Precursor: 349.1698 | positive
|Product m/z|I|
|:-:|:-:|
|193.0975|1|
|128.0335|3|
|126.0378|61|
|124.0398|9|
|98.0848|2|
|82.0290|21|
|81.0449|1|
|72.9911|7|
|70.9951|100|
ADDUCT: [M+H]+
FORMULA: C17H24N4O2S
FRAGMENTS: 126.0378 C6H8NS+; 124.0398 C6H6NO2+; 82.0290 C4H4NO+
GROUPS: amide, tertiary amine, thiazole
SMILES: CCc1nc(CN2CCCN(C(=O)c3c(C)noc3C)CC2)cs1
INSTRUMENT: Bruker timsTOF Pro 2
COLLISION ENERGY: 60 eV
CCS: 178.5
